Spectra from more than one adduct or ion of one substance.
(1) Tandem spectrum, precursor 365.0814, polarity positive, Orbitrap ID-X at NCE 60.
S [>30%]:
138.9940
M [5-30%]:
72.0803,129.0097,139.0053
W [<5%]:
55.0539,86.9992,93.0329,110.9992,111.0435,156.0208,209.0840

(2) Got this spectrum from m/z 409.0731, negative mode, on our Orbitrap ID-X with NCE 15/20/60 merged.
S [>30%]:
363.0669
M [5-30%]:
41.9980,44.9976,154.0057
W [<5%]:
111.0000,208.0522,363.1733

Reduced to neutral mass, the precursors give 364.0741 from 365.0814 as [M+H]+; 364.0749 from 409.0731 as [M+HCOO]-.
{"formula": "C18H18Cl2N2O2", "fragments": "from the [M+H]+ precursor, 138.9940 C7H4ClO+; 72.0803 C4H10N+", "smiles": "O=C(NCCCCNC(=O)c1cccc(Cl)c1)c1cccc(Cl)c1"}
